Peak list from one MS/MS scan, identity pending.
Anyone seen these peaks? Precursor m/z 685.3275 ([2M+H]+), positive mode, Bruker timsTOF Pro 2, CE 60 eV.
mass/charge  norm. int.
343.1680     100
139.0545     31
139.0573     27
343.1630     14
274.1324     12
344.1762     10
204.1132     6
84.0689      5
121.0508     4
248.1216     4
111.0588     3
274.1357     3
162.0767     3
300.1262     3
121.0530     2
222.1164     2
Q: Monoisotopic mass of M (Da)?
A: 342.1604
Q: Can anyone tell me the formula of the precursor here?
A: C34H39F2N12O2+
Q: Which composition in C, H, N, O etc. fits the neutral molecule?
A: C17H19FN6O
Q: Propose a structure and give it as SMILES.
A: COc1ccc(F)cc1CN1CCN(c2ccc3nncn3n2)CC1
Q: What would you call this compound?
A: 1-[(5-fluoro-2-methoxyphenyl)methyl]-4-{[1,2,4]triazolo[4,3-b]pyridazin-6-yl}piperazine
